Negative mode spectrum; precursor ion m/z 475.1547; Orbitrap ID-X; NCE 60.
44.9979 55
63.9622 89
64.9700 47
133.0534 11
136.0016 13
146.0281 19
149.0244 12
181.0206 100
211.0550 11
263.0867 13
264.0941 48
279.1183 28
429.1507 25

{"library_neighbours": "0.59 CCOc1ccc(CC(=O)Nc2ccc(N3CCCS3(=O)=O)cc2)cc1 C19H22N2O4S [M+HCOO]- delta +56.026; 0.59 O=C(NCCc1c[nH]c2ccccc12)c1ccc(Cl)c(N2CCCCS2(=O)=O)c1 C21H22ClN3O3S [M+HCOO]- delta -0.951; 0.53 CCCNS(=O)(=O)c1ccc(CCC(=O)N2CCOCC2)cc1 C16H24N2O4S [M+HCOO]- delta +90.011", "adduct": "[M+HCOO]-", "candidate_formulas": "C22H26N2O5S (+0.6 ppm), C14H30N4O7S2 (+2.1 ppm), C14H21F2N10O2P (+2.4 ppm), C23H27O6P (+4.6 ppm), C15H28F5O6P (+5.0 ppm); 100 CHNOPSFCl formulas within 5 ppm", "formula": "C22H26N2O5S", "fragments": "181.0206 C8H7NO2S-, 64.9700 HO2S-, 63.9622 O2S-", "smiles": "COc1ccc(C(=O)N2CCc3cc(S(=O)(=O)NC4CCCC4)ccc32)c(OC)c1"}
